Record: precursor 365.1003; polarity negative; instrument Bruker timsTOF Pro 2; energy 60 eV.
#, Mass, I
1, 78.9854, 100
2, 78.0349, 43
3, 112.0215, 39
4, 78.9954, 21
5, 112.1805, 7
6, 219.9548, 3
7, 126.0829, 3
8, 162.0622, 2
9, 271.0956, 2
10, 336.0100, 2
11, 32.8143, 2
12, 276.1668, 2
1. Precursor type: [M-H]-
2. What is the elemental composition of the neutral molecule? C17H22N2O3S2
3. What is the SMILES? Cc1ccc(S(C)(=O)=O)cc1C(=O)NC(C)(C)c1nc(C)c(C)s1
